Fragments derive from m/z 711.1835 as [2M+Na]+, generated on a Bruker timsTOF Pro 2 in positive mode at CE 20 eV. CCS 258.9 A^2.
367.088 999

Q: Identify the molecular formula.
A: C18H14F2N2O3
